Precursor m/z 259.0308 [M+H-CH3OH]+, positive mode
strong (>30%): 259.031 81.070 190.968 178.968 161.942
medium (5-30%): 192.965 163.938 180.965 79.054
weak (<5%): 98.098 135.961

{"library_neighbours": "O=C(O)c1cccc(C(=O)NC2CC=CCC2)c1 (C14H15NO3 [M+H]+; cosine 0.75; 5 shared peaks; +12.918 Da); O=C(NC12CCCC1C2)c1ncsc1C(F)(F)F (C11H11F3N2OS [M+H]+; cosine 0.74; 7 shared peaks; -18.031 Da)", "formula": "C11H15ClN2O3S", "fragments": "190.968 C5H4ClN2O2S+; 178.968 C4H4ClN2O2S+; 161.942 C4HClNO2S+; 81.070 C6H9+; 79.054 C6H7+", "smiles": "COC1(CNC(=O)c2snc(O)c2Cl)CCCC1", "instrument": "Bruker timsTOF Pro 2", "collision_energy": "20 eV", "ccs": "153.1"}
